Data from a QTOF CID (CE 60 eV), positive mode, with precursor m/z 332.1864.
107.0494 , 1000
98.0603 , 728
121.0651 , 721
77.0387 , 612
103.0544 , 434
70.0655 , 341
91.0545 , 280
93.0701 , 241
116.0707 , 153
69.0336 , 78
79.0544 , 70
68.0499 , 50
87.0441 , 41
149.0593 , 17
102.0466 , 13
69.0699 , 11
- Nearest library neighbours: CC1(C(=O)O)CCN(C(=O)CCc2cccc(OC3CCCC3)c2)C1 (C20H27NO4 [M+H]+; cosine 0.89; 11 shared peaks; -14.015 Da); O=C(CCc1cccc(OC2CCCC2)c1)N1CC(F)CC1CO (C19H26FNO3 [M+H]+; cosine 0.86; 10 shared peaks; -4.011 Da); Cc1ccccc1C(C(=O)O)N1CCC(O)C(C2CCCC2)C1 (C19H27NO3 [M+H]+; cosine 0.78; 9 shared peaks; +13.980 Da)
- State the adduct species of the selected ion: [M+H]+
- Formulas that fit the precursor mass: C19H25NO4 (+2.3 ppm), C9H24ClF2N9 (-6.0 ppm), C14H25F4NO3 (+6.2 ppm); 26 CHNOPSFCl formulas within 10 ppm
- Which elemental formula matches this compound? C19H25NO4
- What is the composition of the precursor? C19H26NO4+
- Annotated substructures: carboxylic acid; amide; benzene ring; pyrrolidine
- What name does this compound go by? 1-{3-[3-(cyclopentyloxy)phenyl]propanoyl}pyrrolidine-3-carboxylic acid
- Identify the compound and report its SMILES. O=C(O)C1CCN(C(=O)CCc2cccc(OC3CCCC3)c2)C1
